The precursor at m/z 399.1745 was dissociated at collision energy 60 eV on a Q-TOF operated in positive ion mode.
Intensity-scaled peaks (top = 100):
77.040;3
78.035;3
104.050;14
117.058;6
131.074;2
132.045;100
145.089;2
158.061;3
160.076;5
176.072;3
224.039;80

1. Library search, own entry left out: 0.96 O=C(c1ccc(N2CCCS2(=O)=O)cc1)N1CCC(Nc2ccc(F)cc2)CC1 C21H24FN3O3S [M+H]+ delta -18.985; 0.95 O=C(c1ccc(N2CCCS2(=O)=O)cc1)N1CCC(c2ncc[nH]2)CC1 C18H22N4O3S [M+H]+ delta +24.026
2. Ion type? [M+H]+
3. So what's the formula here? C22H26N2O3S
4. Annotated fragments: 224.039 C10H10NO3S+; 160.076 C10H10NO+; 132.045 C8H6NO+; 117.058 C8H7N+; 104.050 C7H6N+
5. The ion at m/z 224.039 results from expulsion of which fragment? C12H17N
6. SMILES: CC(C)(C)C1CN(C(=O)c2ccc(N3CCCS3(=O)=O)cc2)c2ccccc21
